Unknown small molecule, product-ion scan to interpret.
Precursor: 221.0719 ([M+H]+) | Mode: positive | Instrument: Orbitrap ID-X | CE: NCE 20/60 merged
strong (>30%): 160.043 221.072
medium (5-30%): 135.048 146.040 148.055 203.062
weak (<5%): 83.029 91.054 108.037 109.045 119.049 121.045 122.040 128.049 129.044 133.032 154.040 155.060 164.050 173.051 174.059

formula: C11H9FN2O2
groups: carboxylic acid; benzene ring; pyrazole; aryl fluoride
name: 1-(4-fluoro-2-methylphenyl)-1H-pyrazole-3-carboxylic acid
smiles: Cc1cc(F)ccc1-n1ccc(C(=O)O)n1
